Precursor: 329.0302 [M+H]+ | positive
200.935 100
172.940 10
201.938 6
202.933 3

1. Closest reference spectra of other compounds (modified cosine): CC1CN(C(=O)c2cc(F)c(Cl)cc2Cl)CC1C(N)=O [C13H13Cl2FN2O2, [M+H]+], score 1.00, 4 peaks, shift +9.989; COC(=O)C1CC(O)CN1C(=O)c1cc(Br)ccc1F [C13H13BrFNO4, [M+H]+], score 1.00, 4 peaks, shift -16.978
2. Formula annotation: C13H14BrFN2O2
3. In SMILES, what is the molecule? c1(C(=O)N2CC(C)C(C(N)=O)C2)ccc(Br)cc1F
4. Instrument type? Bruker timsTOF Pro 2
5. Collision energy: 40 eV
6. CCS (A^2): 162.8
